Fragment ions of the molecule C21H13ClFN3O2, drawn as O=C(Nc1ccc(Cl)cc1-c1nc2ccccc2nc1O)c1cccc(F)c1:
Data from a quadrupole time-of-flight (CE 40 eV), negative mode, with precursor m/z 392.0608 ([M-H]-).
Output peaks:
       mz       int
===================
  252.033       100
  138.036        32
  346.054         8
  392.062         8
  138.041         6
  133.039         3
